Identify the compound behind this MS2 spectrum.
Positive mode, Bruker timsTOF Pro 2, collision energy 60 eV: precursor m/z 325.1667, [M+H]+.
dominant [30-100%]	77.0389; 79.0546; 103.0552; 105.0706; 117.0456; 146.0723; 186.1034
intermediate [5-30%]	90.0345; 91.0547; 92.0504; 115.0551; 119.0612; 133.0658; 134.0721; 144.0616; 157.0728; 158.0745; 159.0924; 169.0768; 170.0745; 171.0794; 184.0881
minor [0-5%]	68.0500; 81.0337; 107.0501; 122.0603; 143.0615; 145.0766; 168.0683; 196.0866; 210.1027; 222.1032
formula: C18H20N4O2
smiles: CC(=O)NCc1ccc(C2CCCN2c2nccc(C)c2C#N)o1
